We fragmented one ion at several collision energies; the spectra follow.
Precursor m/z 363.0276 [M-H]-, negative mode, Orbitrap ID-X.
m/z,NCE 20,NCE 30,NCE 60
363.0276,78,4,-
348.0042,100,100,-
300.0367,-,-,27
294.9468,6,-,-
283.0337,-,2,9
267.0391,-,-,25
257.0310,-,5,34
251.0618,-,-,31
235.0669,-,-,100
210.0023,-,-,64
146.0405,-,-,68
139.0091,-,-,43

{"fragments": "348.0042 C15H9FN2O3S2-, 300.0367 C15H9FN2O2S-, 146.0405 C9H5FN-, 139.0091 C6H5NOS-", "formula": "C16H13FN2O3S2", "smiles": "C[S+]([O-])c1cccc(NS(=O)(=O)c2ccc(F)c3ncccc23)c1"}
